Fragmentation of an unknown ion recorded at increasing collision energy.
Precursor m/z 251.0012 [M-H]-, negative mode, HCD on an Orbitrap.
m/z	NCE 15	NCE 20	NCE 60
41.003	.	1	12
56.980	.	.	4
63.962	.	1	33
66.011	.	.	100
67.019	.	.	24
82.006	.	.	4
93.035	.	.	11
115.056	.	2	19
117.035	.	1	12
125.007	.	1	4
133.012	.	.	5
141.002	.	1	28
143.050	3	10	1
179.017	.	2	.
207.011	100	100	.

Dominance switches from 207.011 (C10H7O3S-) to 66.011 (C4H2O-) across the collision energy range.
{"formula": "C11H8O5S", "smiles": "O=C(O)c1ccoc1S(=O)(=O)c1ccccc1"}
